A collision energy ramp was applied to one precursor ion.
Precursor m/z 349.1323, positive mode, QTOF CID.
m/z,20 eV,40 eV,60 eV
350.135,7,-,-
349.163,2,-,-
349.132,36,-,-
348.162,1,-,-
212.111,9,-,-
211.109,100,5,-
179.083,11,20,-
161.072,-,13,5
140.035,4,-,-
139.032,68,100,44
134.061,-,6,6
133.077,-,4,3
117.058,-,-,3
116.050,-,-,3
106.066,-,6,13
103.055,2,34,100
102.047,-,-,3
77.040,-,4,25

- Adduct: [M+H]+
- Which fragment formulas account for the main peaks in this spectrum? 139.032 C8H8Cl+, 106.066 C7H8N+, 103.055 C8H7+, 77.040 C6H5+
- Neutral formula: C18H21ClN2O3
- Translate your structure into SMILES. COC(=O)c1ncoc1C1CCN(C(C)c2ccc(Cl)cc2)CC1
